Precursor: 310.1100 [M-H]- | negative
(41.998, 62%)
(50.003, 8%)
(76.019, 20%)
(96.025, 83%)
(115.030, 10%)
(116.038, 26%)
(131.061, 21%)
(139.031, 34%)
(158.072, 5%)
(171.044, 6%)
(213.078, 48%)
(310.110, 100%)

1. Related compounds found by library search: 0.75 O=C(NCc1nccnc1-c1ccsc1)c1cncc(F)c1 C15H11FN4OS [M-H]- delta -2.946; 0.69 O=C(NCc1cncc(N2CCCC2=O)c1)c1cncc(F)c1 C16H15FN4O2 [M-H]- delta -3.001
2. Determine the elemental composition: C16H14FN5O
3. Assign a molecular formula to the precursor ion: C16H13FN5O-
4. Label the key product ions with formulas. 213.078 C11H9N4O-, 158.072 C9H8N3-, 139.031 C9H3N2-, 115.030 C7H3N2-, 96.025 C5H3FN-, 76.019 C5H2N-, 50.003 C3N-, 41.998 CNO-
5. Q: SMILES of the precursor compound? Cn1cc(-c2ncccc2CNC(=O)c2cncc(F)c2)cn1
6. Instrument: Orbitrap ID-X, MSn scans merged into one pseudo-MS2
7. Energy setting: stepped or merged NCE 20/30/40/60
